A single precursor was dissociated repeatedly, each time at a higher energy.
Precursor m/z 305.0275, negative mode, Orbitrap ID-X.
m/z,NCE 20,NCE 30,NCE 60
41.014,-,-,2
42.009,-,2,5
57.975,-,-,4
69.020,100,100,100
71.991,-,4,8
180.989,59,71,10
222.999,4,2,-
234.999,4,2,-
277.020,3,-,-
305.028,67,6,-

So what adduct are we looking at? [M-H]-. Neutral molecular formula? C11H10N6OS2. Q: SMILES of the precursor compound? O=C(CCn1cnnn1)Nc1nc(-c2cccs2)cs1.
